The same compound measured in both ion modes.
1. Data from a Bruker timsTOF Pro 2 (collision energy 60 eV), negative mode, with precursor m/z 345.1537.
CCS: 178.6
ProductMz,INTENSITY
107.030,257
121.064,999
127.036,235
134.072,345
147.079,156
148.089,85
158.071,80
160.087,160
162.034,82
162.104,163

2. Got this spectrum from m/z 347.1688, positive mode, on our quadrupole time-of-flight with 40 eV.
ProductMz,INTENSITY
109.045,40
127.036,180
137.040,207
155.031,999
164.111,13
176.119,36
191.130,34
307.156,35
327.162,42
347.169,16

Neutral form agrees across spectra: 346.1610 from 345.1537 as [M-H]-, 346.1615 from 347.1688 as [M+H]+.
Formula:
C18H20F2N4O
For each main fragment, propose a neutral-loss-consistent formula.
from the [M-H]- precursor, 162.104 C9H12N3-, 160.087 C9H10N3-, 134.072 C7H8N3-, 127.036 C7H5F2-, 107.030 C7H4F-
SMILES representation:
C(F)(F)c1cccc(C(=O)N2CCCC(c3n[nH]c(C4CC4)n3)C2)c1
